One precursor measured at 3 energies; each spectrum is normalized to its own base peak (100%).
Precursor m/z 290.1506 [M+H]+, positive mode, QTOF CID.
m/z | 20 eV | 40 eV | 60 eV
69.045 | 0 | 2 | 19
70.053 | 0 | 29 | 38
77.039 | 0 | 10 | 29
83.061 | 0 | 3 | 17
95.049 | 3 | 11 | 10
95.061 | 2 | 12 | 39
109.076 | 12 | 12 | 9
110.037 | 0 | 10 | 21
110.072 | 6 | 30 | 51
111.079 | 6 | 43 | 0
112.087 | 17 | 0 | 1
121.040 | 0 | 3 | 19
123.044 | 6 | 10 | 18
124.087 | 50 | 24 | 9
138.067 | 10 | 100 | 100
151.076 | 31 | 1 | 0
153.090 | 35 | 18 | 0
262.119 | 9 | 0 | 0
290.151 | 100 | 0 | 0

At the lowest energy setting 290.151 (C15H20N3O3+) is the base peak; at the highest, 138.067 (C6H8N3O+) is.
FRAGMENTS: 153.090 C9H13O2+; 151.076 C9H11O2+; 138.067 C6H8N3O+; 124.087 C6H10N3+; 123.044 C7H7O2+; 121.040 C6H5N2O+; 112.087 C5H10N3+; 111.079 C7H11O+
FORMULA: C15H19N3O3
SMILES: CCOc1ccccc1OCC(=O)Nc1c(C)n[nH]c1C
